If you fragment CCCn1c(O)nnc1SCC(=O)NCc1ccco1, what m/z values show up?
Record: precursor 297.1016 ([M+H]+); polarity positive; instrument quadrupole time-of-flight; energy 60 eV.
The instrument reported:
{(81.034 100) C5H5O+ / (130.008 18) C3H4N3OS+ / (111.998 12) C3H2N3S+ / (84.986 7) / (71.024 7) / (100.981 7) C2HN2OS+ / (86.036 5) C2H4N3O+}
